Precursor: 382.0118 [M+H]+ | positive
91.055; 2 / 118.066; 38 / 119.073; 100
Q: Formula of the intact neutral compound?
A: C16H16BrNO3S
Q: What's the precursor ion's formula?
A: C16H17BrNO3S+
Q: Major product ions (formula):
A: 119.073 C8H9N+; 118.066 C8H8N+
Q: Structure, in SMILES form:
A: CCOc1ccc(Br)cc1S(=O)(=O)N1CCc2ccccc21
Q: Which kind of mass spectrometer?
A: Bruker timsTOF Pro 2
Q: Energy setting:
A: 20/40/60 eV combined
Q: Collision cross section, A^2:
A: 171.4
